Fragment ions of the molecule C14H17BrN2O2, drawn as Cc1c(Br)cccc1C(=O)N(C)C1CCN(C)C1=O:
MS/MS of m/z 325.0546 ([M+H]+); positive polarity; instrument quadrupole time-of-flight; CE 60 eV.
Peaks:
M/Z: 89.039, 90.046, 168.965, 196.960
RA: 47.9, 100.0, 55.8, 5.7
label: C7H5+, C7H6+, C7H6Br+, C8H6BrO+
Ion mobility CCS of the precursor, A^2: 164.5
